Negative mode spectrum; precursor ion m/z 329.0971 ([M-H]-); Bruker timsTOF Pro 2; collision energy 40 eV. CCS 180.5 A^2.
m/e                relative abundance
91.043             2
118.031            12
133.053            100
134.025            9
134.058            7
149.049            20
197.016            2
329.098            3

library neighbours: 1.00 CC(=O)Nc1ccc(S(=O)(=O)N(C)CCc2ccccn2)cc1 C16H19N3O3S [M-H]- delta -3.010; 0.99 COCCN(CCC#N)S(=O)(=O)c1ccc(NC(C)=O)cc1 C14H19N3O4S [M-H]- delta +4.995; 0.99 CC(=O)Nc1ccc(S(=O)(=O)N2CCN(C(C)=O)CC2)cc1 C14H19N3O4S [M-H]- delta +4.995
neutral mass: 330.1038
formula: C17H18N2O3S
smiles: CC(=O)Nc1ccc(S(=O)(=O)N2CCCc3ccccc32)cc1
